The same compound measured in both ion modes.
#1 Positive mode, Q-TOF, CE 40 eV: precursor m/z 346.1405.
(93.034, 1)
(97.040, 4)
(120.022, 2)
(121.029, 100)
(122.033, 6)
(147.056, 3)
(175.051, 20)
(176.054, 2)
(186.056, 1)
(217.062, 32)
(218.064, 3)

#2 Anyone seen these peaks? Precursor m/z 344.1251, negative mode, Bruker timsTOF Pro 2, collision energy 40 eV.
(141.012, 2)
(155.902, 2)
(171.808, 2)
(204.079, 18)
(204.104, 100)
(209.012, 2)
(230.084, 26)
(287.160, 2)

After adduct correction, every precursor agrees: 345.1332 from 346.1405 as [M+H]+, 345.1324 from 344.1251 as [M-H]-.
Give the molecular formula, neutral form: C17H19N3O5. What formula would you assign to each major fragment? from the [M-H]- precursor, 230.084 C13H12NO3-, 204.104 C12H14NO2-, 204.079 C10H10N3O2-. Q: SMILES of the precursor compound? Cc1nc(COc2ccccc2C(=O)N2CCC(C(=O)O)CC2)no1.
